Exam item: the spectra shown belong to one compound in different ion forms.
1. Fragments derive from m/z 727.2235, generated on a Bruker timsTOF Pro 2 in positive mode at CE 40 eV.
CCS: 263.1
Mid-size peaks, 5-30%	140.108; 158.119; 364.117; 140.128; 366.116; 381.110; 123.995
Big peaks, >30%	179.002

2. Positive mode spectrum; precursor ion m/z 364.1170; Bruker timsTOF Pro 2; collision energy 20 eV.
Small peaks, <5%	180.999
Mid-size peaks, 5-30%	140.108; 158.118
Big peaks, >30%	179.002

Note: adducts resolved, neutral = 363.1081 from 727.2235 as [2M+H]+, 363.1097 from 364.1170 as [M+H]+.
formula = C16H18ClN5O3
fragments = from the [2M+H]+ precursor, 364.117 C16H19ClN5O3+, 158.119 C8H16NO2+, 140.108 C8H14NO+, 123.995 C6H3ClN+
smiles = O=C(O)CCC1CCCCN1C(=O)c1ccc(-n2cnnn2)cc1Cl
